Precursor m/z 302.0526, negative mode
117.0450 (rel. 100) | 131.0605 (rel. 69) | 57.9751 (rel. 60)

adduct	[M-H]-
formula	C15H14ClN3S
fragments	57.9751 CNS-
rdbe	10
groups	aniline nitrogen, benzene ring, aryl chloride
smiles	Cc1ccc(NC(=S)NN=Cc2ccccc2Cl)cc1
instrument	Orbitrap ID-X
collision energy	60% (normalized)
